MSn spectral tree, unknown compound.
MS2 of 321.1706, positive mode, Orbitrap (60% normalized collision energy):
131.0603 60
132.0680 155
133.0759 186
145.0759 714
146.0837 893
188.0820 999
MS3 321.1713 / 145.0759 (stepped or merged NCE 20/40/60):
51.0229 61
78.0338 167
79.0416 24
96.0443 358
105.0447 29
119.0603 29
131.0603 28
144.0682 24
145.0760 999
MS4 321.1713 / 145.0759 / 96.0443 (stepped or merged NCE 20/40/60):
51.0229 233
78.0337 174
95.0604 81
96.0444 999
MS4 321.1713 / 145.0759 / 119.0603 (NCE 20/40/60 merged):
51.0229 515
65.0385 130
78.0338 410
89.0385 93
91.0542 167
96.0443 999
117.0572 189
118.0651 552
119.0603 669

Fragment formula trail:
C19H21N4O+, minus C10H12N2O gives C9H9N2+, minus C2H2 gives C7H7N2+
Which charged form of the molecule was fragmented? [M+H]+. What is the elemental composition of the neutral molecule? C19H20N4O. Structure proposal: Cc1nc2ccccn2c1CNC(=O)NCC1Cc2ccccc21.
